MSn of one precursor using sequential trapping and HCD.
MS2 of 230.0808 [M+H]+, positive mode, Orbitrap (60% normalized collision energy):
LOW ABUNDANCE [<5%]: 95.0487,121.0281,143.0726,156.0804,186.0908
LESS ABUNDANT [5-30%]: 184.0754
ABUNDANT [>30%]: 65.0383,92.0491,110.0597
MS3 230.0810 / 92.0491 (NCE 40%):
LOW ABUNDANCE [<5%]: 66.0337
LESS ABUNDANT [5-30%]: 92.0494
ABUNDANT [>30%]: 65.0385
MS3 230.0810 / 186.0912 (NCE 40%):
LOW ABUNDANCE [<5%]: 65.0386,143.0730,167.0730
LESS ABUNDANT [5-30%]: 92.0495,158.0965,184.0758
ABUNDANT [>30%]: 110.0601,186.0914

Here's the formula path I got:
C13H12NO3+, minus C7H6O3 gives C6H6N+
C13H12NO3+, minus CO2 gives C12H12NO+
formula: C13H11NO3
smiles: Cc1cccnc1Oc1ccc(C(=O)O)cc1
